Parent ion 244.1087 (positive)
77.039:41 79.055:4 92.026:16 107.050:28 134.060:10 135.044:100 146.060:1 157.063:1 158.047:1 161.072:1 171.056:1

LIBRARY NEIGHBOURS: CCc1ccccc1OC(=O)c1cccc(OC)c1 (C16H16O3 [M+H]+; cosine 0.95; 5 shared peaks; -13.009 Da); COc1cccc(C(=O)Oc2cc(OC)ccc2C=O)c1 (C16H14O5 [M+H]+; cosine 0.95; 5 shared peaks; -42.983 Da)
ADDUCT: [M+H]+
CANDIDATE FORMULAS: C13H13N3O2 (+2.7 ppm), C12H18ClNO2 (-4.9 ppm), C5H18ClN7S (-7.7 ppm); 14 CHNOPSFCl formulas within 10 ppm
FORMULA: C13H13N3O2
PRECURSOR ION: C13H14N3O2+
SMILES: c1(-c2ccc(OC)cc2)nc(C#N)c(NCC)o1
INSTRUMENT: Bruker timsTOF Pro 2
COLLISION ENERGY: 40 eV
CCS: 158.5
